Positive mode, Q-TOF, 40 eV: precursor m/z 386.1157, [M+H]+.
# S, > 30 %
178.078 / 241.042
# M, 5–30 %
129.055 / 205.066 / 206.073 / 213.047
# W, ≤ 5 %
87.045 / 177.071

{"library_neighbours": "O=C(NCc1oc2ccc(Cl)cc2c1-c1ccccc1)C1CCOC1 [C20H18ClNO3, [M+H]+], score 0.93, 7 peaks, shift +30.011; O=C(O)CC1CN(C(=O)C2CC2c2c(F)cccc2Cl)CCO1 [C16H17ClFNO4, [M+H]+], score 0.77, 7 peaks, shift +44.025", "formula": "C21H20ClNO4", "fragments": "241.042 C15H10ClO+; 213.047 C14H10Cl+; 178.078 C14H10+", "smiles": "O=C(CC1OCCCO1)NCc1oc2ccc(Cl)cc2c1-c1ccccc1"}
